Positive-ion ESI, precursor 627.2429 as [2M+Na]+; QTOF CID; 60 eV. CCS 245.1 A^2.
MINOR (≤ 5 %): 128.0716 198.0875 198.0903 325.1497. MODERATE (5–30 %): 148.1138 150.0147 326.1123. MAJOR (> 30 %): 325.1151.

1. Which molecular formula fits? C16H18N2O4
2. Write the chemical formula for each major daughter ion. 325.1151 C16H18N2NaO4+; 148.1138 C10H14N+
3. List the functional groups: carboxylic acid; amide; benzene ring
4. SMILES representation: Cc1ccccc1CC(CNC(=O)c1ncoc1C)C(=O)O
5. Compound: 3-[(5-methyl-1,3-oxazol-4-yl)formamido]-2-[(2-methylphenyl)methyl]propanoic acid
